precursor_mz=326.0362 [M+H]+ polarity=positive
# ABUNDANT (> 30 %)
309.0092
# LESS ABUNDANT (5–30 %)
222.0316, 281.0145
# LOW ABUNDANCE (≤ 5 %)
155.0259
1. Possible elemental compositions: C13H12ClN3O3S (+0.4 ppm), C9H2F3N9O2 (+1.7 ppm), C11H14ClFNO5P (+2.2 ppm), C10H16Cl2F3NOS (+2.3 ppm); 49 CHNOPSFCl formulas within 5 ppm
2. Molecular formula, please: C13H12ClN3O3S
3. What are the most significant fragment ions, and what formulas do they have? 309.0092 C13H10ClN2O3S+, 281.0145 C12H10ClN2O2S+
4. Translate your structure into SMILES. COc1ccc(Cl)cc1-c1cc(=O)[nH]c(=S)n1CC(N)=O
5. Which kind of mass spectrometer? Orbitrap ID-X
6. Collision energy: 20% (normalized)
